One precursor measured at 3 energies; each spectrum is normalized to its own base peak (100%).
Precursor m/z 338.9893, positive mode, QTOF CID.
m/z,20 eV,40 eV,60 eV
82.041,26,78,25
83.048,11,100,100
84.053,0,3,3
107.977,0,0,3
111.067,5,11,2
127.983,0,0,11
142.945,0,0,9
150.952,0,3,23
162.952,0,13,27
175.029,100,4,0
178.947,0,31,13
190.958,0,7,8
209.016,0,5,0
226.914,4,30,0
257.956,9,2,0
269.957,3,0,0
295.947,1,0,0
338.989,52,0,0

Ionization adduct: [M+H]+
Major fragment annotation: 226.914 C6H2Cl2FO2S+, 175.029 C4H7N4O2S+, 162.952 C6H2Cl2F+, 127.983 C6H2ClF+, 111.067 C4H7N4+
What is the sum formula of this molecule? C10H9Cl2FN4O2S
Translate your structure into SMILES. CN(Cc1nnc[nH]1)S(=O)(=O)c1c(Cl)cc(F)cc1Cl
